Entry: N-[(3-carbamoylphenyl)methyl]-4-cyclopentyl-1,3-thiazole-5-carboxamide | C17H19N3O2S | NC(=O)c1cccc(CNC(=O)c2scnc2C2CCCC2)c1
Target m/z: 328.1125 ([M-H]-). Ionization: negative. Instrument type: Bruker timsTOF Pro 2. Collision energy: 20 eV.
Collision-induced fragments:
abundant, > 30 %: 175.051 [C9H7N2O2-] | less abundant, 5–30 %: 328.113 [C17H18N3O2S-], 152.054 [C8H10NS-], 125.043 | low abundance, ≤ 5 %: 157.040 [C9H5N2O-]
